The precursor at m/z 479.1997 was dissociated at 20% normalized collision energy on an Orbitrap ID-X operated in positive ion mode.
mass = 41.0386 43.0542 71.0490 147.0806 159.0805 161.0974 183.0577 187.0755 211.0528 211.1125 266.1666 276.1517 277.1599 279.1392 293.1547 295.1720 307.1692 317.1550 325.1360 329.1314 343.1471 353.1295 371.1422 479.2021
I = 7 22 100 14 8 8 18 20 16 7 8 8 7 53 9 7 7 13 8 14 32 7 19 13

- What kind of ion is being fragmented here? [M+H]+
- Formula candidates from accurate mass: C26H32ClFO5 (+0.4 ppm), C19H40ClO7PS (+0.7 ppm), C30H26F4O (+0.9 ppm), C26H35ClO4S (-4.3 ppm); 139 CHNOPSFCl formulas within 5 ppm
- State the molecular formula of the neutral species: C26H32ClFO5
